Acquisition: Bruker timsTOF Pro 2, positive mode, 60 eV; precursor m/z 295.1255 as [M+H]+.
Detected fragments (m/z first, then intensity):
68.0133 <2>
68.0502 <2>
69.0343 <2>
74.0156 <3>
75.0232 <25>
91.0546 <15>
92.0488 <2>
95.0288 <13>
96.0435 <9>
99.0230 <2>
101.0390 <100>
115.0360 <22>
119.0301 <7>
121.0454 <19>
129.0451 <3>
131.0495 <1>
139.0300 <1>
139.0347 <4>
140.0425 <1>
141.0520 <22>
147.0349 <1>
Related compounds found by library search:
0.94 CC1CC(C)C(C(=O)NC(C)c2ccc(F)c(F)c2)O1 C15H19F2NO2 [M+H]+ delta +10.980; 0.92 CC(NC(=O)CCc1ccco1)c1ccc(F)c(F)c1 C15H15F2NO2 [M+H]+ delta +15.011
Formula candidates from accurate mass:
C15H16F2N2O2 (+0.8 ppm), C10H16F6N2O (+5.2 ppm), C15H19FN2OS (-6.8 ppm); 32 CHNOPSFCl formulas within 10 ppm
Provide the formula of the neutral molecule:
C15H16F2N2O2
Assign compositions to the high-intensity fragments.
141.0520 C8H7F2+; 121.0454 C8H6F+; 115.0360 C6H5F2+; 101.0390 C8H5+; 75.0232 C6H3+
What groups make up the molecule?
amide, benzene ring, aryl fluoride
Q: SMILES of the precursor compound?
CCc1noc(C)c1C(=O)NC(C)c1ccc(F)c(F)c1
